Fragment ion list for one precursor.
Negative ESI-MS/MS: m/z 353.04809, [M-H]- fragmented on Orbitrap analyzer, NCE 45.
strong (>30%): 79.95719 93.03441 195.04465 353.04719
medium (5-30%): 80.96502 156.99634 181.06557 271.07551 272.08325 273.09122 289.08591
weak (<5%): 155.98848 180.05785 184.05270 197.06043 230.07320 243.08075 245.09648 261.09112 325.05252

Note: [M-H]- assumed; M = 353.04809 + 1.0073 = 354.0554 Da.
Note: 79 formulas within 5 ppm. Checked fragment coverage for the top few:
C13H15N4O4PS +0.6 ppm, 99%
C9H12F2N6O5S -1.2 ppm, 100%
C19H14O5S -2.3 ppm, 100%
Result: C19H14O5S (-2.3 ppm, RDBE 13). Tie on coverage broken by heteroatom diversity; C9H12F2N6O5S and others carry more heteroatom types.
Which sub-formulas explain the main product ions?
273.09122 C19H13O2-, loss of sulfur trioxide (O3S)
272.08325 C19H12O2-, loss of HO3S
271.07551 C19H11O2-, loss of H2O3S
195.04465 C13H7O2-, loss of C6H6O3S
181.06557 C13H9O-, loss of C6H4O4S
156.99634 C6H5O3S-, loss of C13H8O2
93.03441 C6H5O-, loss of C13H8O4S
80.96502 HO3S-, loss of C19H12O2
79.95719 O3S-, loss of C19H13O2; SO3 radical anion
Substructures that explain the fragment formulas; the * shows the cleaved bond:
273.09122 *c1ccccc1C(=C1C=CC(=O)C=C1)c1ccc(O)cc1
272.08325 *c1ccccc1C(=C1C=CC(=O)C=C1)c1ccc(O)cc1
271.07551 *c1ccccc1C(=C1C=CC(=O)C=C1)c1ccc(O)cc1
195.04465 *C(=C1C=CC(=O)C=C1)c1ccc(O)cc1
ID: O=C1C=CC(=C(c2ccc(O)cc2)c2ccccc2S(=O)(=O)O)C=C1  FORMULA: C19H14O5S
